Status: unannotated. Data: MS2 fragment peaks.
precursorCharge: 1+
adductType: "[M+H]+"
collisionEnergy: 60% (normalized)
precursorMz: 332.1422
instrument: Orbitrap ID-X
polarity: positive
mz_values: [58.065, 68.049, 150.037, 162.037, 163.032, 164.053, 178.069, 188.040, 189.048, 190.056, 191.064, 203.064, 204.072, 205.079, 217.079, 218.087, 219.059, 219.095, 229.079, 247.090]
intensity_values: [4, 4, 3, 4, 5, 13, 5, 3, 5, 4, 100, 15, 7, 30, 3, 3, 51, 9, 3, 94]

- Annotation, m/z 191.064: C10H11N2S+
- Neutral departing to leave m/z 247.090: C4H7NO
- what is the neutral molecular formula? C17H21N3O2S
- Structure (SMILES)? C1COC(C(=O)NC2CC2)CN1c1nc2c(CC)cccc2s1
